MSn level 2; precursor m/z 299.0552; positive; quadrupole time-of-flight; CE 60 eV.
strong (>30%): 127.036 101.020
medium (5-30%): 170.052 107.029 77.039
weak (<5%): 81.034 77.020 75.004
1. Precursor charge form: [M+H]+
2. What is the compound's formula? C14H12F2O3S
3. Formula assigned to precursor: C14H13F2O3S+
4. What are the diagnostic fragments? 77.039 = phenyl
5. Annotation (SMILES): CS(=O)(=O)c1ccc(OCc2cccc(F)c2F)cc1
